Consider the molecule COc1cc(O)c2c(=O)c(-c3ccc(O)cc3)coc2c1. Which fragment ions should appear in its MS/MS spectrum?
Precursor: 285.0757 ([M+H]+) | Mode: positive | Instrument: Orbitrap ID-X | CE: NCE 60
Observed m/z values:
S, above 30% of base peak: m/z 91.054; 167.034; 229.086; 242.057
M, 5-30%: m/z 163.039; 214.062; 224.047; 285.076
